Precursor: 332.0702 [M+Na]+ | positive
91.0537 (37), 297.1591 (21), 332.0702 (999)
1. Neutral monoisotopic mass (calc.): 309.0813
2. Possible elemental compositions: C11H18ClFN3O2P (+0.2 ppm), C15H13F2NO4 (-0.9 ppm), C7H17F2N3O6S (+1.2 ppm), C7H15ClF3N5O3 (-1.9 ppm), C9H19Cl2F2N3O2 (-4.1 ppm); 29 CHNOPSFCl formulas within 5 ppm
3. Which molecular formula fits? C15H13F2NO4
4. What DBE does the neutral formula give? 9
5. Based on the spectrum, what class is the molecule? Quinolones and derivatives
6. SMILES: CCOC(=O)c1cn2c3c(c(F)c(F)cc3c1=O)OCC2C
7. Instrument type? Orbitrap ID-X
8. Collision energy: NCE 20%
